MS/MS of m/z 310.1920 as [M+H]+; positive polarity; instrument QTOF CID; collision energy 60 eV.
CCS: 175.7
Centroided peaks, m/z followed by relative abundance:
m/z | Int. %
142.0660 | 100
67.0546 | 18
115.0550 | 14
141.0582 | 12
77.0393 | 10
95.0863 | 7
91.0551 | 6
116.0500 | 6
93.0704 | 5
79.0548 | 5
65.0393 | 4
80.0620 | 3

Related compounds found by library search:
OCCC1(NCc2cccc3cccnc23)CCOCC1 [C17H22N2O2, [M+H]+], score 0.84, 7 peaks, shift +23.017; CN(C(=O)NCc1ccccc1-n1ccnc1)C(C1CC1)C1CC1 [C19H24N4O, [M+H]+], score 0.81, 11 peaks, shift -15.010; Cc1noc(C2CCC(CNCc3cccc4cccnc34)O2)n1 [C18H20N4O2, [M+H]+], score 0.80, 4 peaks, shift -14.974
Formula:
C19H23N3O
Which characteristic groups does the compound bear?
urea; benzene ring; pyridine
SMILES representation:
CN(C(=O)NCc1cccc2cccnc12)C(C1CC1)C1CC1
Proper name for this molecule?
3-(dicyclopropylmethyl)-3-methyl-1-[(quinolin-8-yl)methyl]urea
